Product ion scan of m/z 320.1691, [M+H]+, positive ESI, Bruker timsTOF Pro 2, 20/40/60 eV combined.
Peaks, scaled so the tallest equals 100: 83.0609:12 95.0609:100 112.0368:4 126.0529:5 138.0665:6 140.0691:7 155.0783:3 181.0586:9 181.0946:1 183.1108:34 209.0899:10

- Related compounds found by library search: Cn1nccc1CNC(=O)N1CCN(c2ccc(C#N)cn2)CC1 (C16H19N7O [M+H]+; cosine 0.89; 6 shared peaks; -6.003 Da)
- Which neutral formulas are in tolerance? C13H20F3N5O (-0.5 ppm), C15H24ClF2N3 (-2.7 ppm), C14H25NO7 (-4.0 ppm), C11H25F3N3O2P (-5.7 ppm), C13H25F4NOS (+7.9 ppm); 23 CHNOPSFCl formulas within 10 ppm
- Formula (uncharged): C13H20F3N5O
- Which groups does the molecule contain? tertiary amine, urea, pyrazole, trifluoromethyl
- Elucidated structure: Cn1cc(CNC(=O)N2CCCN(CC(F)(F)F)CC2)cn1
